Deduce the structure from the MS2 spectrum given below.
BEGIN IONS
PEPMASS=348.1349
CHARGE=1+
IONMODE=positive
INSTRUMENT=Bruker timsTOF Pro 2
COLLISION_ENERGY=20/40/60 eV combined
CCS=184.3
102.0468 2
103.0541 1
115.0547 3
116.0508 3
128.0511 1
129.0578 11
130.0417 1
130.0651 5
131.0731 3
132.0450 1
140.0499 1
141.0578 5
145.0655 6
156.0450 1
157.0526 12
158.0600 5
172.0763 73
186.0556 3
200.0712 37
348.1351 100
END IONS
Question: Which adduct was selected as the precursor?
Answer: [M+H]+
Question: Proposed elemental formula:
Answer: C20H17N3O3
Question: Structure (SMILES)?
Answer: COc1ccc2cc(C(=O)Nc3ccc4c(c3)C(=O)NC4)c(C)nc2c1
